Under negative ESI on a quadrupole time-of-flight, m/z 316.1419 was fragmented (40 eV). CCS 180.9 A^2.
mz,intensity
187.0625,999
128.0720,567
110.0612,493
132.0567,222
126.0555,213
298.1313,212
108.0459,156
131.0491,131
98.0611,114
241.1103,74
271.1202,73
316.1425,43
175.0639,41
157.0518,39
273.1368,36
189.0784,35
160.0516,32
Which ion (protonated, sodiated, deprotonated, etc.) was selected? [M-H]-
Predicted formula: C15H19N5O3
Title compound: N-[(4-carbamoyloxan-4-yl)methyl]-3-methyl-2H-pyrazolo[3,4-b]pyridine-5-carboxamide
Proposed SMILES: C1CC(CNC(=O)c2cnc3n[nH]c(C)c3c2)(C(N)=O)CCO1
